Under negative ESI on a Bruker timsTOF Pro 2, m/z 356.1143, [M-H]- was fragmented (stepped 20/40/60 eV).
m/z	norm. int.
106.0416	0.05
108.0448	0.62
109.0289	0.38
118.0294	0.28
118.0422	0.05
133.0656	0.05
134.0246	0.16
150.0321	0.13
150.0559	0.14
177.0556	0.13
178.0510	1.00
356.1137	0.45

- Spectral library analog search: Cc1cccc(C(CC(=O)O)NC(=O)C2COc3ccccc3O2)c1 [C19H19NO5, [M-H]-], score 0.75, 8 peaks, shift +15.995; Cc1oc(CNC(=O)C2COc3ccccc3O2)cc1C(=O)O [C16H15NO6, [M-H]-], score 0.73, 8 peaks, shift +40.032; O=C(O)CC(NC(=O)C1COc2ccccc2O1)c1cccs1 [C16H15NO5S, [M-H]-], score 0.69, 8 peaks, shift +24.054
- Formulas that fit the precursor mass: C19H19NO6 (+0.9 ppm), C9H17F6N5O3 (-5.6 ppm), C16H24Cl2F3N (-6.2 ppm), C11H21ClF5N3O2 (-7.5 ppm); 75 CHNOPSFCl formulas within 10 ppm
- What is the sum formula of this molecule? C19H19NO6
- Assign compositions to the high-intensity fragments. 178.0510 C9H8NO3-, 118.0294 C7H4NO-, 109.0289 C6H5O2-
- What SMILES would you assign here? COc1cc(C(=O)O)ccc1CCNC(=O)C1COc2ccccc2O1
- Proposed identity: 4-{2-[(2,3-dihydro-1,4-benzodioxin-2-yl)formamido]ethyl}-3-methoxybenzoic acid
